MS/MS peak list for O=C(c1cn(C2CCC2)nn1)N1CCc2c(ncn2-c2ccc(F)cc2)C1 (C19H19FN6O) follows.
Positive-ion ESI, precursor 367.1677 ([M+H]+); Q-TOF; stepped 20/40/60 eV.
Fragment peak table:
367.168 <100> 216.094 <99> 201.083 <43> 189.083 <34> 124.076 <21> 244.089 <15> 174.072 <15> 150.067 <8>
Collision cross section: 195.9
